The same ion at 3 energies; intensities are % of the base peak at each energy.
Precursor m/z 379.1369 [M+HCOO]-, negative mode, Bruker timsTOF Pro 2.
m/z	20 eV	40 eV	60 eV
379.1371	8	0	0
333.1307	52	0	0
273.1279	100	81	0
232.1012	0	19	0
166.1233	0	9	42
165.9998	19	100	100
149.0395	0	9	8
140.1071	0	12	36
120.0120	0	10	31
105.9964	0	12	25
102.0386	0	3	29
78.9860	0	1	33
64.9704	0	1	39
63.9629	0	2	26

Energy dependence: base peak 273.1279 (C12H21N2O3S-) at low CE -> 165.9998 (C4H8NO2S2-) at high CE.
Formula: C14H26N2O3S2
Smiles: CC1(C)CC(CC(=O)NCCS(=O)(=O)N2CCSCC2)C1
